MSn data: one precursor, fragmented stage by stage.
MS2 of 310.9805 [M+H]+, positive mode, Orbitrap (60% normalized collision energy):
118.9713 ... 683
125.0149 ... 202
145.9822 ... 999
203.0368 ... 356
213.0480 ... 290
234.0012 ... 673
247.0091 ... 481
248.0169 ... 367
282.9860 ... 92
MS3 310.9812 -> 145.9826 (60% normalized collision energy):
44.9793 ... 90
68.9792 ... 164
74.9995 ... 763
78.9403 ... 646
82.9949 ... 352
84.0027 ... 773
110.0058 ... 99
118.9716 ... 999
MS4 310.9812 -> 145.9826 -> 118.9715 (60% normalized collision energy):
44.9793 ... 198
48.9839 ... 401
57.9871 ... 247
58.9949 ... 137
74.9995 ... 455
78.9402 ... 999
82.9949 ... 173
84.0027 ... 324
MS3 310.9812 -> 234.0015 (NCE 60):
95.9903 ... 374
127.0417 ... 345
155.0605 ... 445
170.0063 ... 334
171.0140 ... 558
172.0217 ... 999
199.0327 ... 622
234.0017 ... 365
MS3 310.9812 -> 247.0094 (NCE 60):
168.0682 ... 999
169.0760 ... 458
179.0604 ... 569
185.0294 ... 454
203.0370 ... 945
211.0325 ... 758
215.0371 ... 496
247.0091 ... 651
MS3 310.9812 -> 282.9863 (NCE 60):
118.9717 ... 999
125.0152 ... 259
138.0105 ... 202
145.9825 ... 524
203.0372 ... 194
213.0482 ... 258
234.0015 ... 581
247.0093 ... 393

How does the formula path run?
C13H9Cl2N2OS+ -(C8H4ClNO)-> C5H5ClNS+ -(CHN)-> C4H4ClS+
C13H9Cl2N2OS+ -(C2H2ClO)-> C11H7ClN2S+
C13H9Cl2N2OS+ -(CHClO)-> C12H8ClN2S+
C13H9Cl2N2OS+ -(CO)-> C12H9Cl2N2S+
formula: C13H8Cl2N2OS
smiles: O=C1CN=C(c2ccccc2Cl)c2cc(Cl)sc2N1
